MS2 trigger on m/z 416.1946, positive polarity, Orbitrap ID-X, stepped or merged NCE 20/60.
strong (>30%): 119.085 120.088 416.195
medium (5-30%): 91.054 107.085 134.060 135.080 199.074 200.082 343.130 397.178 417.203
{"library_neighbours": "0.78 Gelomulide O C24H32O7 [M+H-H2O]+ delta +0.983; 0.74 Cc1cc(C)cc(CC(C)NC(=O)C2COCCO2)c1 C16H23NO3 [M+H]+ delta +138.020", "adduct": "[M]+", "formula": "C23H24N6O2", "class": "Organoheterocyclic compounds > Piperidines > Phenylpiperidines", "smiles": "c1(N2CCC(O)CC2)ccc(Nc2ncc3c(n2)N(C)c2ccccc2C(=O)N3)cc1", "name": "XMD16-5"}
